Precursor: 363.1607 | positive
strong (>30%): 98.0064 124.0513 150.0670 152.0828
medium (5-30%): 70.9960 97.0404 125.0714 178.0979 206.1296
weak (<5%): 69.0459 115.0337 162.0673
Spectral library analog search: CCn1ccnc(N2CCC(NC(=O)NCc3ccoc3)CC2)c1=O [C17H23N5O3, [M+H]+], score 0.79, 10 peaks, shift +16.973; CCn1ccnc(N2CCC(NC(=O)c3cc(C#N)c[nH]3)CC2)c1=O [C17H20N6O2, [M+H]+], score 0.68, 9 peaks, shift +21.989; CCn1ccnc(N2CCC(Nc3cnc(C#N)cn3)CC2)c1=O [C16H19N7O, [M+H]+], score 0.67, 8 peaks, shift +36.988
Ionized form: [M+H]+
What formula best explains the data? C16H22N6O2S
Interpreted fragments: 152.0828 C7H10N3O+, 124.0513 C5H6N3O+, 98.0064 C4H4NS+
Count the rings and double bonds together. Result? 9
Can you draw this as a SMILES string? CCn1ccnc(N2CCC(NC(=O)NCc3cscn3)CC2)c1=O
Instrument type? Bruker timsTOF Pro 2
Collision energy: 60 eV
CCS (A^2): 185.1
